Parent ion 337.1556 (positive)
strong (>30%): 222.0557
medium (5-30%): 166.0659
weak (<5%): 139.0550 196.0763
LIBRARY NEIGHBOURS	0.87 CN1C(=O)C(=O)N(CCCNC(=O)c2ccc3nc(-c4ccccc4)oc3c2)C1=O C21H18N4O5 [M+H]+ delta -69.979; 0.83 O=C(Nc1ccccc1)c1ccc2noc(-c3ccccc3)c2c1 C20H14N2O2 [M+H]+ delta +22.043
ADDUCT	[M+H]+
FORMULA	C20H20N2O3
SMILES	CC1(CNC(=O)c2ccc3nc(-c4ccccc4)oc3c2)CCCO1
NAME	N-[(2-methyloxolan-2-yl)methyl]-2-phenyl-1,3-benzoxazole-6-carboxamide
INSTRUMENT	Bruker timsTOF Pro 2
COLLISION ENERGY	40 eV
CCS	186.4
